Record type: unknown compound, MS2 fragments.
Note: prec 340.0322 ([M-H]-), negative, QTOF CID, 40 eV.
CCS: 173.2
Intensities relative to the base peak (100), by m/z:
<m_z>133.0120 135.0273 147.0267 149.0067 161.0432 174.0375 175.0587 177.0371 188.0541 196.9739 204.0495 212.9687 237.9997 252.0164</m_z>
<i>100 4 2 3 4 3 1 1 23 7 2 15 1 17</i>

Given [M-H]-, one obtains M = 340.0322 + 1.0073 = 341.0395 Da.
Taking C14H15NO5S2 from the 106 candidates at 10 ppm (+0.9 ppm error, RDBE 8).
Sub-formulas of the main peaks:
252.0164 C11H10NO2S2-, loss of C3H4O3
196.9739 C8H5O2S2-, loss of C6H9NO3
135.0273 C8H7S-, loss of C6H7NO5S
133.0120 C8H5S-, loss of C6H9NO5S
Structural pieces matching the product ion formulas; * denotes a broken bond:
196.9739 *S(=O)(=O)c1csc2ccccc12
135.0273 *c1csc2ccccc12
133.0120 *c1csc2ccccc12
Hit: (2R,3S)-4-(1-benzothiophene-3-sulfonyl)-2-methylmorpholine-3-carboxylic acid, C14H15NO5S2, CC1OCCN(S(=O)(=O)c2csc3ccccc23)C1C(=O)O
